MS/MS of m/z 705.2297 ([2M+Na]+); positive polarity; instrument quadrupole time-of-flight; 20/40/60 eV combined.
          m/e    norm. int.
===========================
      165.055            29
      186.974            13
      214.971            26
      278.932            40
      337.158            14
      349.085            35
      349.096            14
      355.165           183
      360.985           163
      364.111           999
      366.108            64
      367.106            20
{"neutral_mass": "341.1198", "formula": "C18H19N3O2S"}
